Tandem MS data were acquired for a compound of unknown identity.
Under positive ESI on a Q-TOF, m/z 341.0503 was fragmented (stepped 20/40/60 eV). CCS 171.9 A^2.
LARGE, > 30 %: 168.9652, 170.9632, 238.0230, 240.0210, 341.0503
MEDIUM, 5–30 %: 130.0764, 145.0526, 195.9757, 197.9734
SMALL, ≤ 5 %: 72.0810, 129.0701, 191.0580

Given [M+H]+, one obtains M = 341.0503 - 1.0073 = 340.0430 Da.
Allowing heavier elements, C14H17BrN2O3 fits at +2.3 ppm (RDBE 7).
Diagnostic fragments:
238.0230 C11H13BrN+, loss of C3H5NO3
195.9757 C8H7BrN+, loss of C6H11NO3
168.9652 C7H6Br+, loss of C7H12N2O3
145.0526 C9H7NO+, loss of C5H11BrNO2
72.0810 C4H10N+, loss of C10H8BrNO3
Structure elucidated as O=C(O)CNC(=O)C(c1cccc(Br)c1)N1CCCC1; its formula is C14H17BrN2O3.
